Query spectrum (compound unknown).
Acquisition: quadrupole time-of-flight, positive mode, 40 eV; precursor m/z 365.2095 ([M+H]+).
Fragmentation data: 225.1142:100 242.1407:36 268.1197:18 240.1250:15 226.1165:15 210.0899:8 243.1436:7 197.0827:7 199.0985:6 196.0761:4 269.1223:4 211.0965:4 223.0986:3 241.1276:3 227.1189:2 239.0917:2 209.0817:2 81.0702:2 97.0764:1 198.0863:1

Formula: C20H24N6O
Smiles: O=C(NC1CC=CCC1)N1CCC(c2nccc(-c3cncnc3)n2)CC1
